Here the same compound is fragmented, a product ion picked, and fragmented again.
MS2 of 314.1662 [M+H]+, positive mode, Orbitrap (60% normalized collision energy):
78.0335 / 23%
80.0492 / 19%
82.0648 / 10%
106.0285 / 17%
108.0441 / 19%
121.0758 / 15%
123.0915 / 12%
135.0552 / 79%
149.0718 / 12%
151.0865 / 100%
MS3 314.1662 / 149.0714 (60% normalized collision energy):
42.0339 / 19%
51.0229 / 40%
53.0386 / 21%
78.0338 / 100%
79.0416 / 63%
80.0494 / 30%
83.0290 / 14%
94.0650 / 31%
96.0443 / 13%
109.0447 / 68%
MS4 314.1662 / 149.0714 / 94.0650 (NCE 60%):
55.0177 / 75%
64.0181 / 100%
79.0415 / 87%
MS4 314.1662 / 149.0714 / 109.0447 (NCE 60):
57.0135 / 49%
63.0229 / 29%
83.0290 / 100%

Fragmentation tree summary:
C18H21FN3O+, minus C10H12FN gives C8H9N2O+, minus C2HNO gives C6H8N+
Q: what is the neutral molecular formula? C18H20FN3O
Propose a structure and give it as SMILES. CN(C)c1ccc(C(=O)N2CCC(c3ccccc3F)C2)cn1
